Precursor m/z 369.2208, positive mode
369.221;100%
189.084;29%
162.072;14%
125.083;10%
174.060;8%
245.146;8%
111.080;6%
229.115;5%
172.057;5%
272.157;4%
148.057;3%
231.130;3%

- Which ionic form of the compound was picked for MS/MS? [M+H]+
- Mass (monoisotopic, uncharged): 368.2125
- Formula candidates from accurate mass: C22H28F4 (+2.2 ppm), C16H33FN2O4S (-2.7 ppm), C20H25FN6 (+2.9 ppm), C17H29FN6S (-6.3 ppm), C13H30FN6O3P (+9.3 ppm); 45 CHNOPSFCl formulas within 10 ppm
- Empirical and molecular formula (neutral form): C20H25FN6
- Major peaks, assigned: 272.157 C16H19FN3+; 245.146 C15H18FN2+; 231.130 C14H16FN2+; 229.115 C14H14FN2+; 189.084 C11H10FN2+; 174.060 C10H7FN2+; 172.057 C11H7FN+; 125.083 C5H9N4+
- what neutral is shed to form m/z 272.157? C4H7N3
- Unsaturation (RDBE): 11
- Which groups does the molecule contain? tertiary amine; benzene ring; pyrazole; aryl fluoride
- Can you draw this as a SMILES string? CCc1nc(CN2Cc3cnn(-c4ccc(F)cc4)c3CC(C)(C)C2)n[nH]1
- MS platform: Bruker timsTOF Pro 2
- CE: stepped 20/40/60 eV
- Collision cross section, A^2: 192.0
